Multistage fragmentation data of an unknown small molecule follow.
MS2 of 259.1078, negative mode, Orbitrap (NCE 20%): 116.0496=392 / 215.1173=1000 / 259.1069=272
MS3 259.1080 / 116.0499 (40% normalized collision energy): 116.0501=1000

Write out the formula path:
C14H15N2O3-, minus C6H9NO3 gives C8H6N-
Adduct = [M-H]-
Formula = C14H16N2O3
Smiles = c1ccc2[nH]c(C(=O)NC(CCC)C(=O)O)cc2c1
